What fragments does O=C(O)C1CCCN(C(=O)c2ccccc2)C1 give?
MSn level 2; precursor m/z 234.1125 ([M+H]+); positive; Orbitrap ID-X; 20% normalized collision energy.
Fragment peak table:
84.0807 6 C5H10N+
105.0335 100 C7H5O+
112.0757 14 C6H10NO+
188.1072 7 C12H14NO+
216.1020 25 C13H14NO2+
234.1126 27 C13H16NO3+
